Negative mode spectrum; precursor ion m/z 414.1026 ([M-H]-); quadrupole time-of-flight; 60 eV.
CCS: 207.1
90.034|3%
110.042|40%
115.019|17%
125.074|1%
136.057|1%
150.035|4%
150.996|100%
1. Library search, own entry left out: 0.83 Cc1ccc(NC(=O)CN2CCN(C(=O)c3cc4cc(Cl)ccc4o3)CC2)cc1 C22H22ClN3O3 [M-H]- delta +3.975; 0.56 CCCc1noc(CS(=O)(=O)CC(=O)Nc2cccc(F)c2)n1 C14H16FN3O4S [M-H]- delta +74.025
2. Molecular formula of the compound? C21H19ClFN3O3
3. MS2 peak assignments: 150.996 C8H4ClO-, 115.019 C8H3O-, 110.042 C6H5FN-
4. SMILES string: O=C(CN1CCN(C(=O)c2cc3cc(Cl)ccc3o2)CC1)Nc1cccc(F)c1
5. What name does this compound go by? 2-[4-(5-chloro-1-benzofuran-2-carbonyl)piperazin-1-yl]-N-(3-fluorophenyl)acetamide
